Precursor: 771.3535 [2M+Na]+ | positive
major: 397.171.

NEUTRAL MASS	374.1817
FORMULA	C18H25F3N2O3
INSTRUMENT	Bruker timsTOF Pro 2
COLLISION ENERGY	60 eV
CCS	263.3
